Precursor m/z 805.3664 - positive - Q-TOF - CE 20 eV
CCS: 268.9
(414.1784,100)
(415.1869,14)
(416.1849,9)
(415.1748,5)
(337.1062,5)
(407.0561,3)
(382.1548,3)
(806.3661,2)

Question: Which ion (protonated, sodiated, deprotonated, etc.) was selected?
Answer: [2M+Na]+
Question: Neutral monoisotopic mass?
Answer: 391.1896
Question: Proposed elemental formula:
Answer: C23H25N3O3
Question: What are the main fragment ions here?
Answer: 414.1784 C23H25N3NaO3+
